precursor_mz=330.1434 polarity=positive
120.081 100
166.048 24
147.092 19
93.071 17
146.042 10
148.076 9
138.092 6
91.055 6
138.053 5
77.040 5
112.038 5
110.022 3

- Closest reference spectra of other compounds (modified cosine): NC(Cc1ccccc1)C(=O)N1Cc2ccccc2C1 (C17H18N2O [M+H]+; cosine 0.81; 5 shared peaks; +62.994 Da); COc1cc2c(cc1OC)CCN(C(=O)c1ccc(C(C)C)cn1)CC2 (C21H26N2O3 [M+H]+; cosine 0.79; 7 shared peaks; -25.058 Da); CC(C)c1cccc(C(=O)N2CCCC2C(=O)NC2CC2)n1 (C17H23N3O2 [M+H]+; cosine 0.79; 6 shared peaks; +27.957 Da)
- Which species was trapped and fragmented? [M+H]+
- What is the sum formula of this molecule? C15H18F3N3O2
- Assign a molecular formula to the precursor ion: C15H19F3N3O2+
- Putative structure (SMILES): CC(C)c1ccc(C(=O)NC2CCN(CC(F)(F)F)C2=O)nc1
- Proper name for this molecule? N-[2-oxo-1-(2,2,2-trifluoroethyl)pyrrolidin-3-yl]-5-(propan-2-yl)pyridine-2-carboxamide
- MS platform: Bruker timsTOF Pro 2
- CE: 40 eV
- Collision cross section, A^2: 176.2
